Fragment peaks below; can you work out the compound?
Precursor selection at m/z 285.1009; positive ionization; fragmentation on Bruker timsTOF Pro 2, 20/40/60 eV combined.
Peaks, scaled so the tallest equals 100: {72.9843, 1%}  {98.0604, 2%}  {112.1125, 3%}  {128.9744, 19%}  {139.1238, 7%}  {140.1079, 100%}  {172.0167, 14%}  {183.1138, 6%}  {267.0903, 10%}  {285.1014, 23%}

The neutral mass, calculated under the [M+H]+ assumption, is 285.1009 - 1.0073 = 284.0936 Da.
There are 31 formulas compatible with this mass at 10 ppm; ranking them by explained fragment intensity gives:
C13H17ClN2O3 +3.0 ppm, 100%
C12H17N2O4P +3.6 ppm, 100%
C8H18Cl2N6O +6.0 ppm, 96%
Coverage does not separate C13H17ClN2O3 from C12H17N2O4P; the formula is C13H17ClN2O3 (+3.0 ppm, RDBE 6).
MS2 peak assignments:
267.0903 C13H16ClN2O2+, loss of water (H2O)
183.1138 C9H15N2O2+, loss of C4H3ClO
172.0167 C7H7ClNO2+, loss of C6H11NO
140.1079 C8H14NO+, loss of C5H4ClNO2
139.1238 C8H15N2+, loss of C5H3ClO3
128.9744 C5H2ClO2+, loss of C8H16N2O
Interpreted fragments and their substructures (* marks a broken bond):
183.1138 *C(=O)NCCN1CCCCCC1=O
172.0167 *CCNC(=O)c1ccc(Cl)o1
140.1079 *CCN1CCCCCC1=O
128.9744 *C(=O)c1ccc(Cl)o1
Our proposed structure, O=C(NCCN1CCCCCC1=O)c1ccc(Cl)o1, matches the formula C13H17ClN2O3.
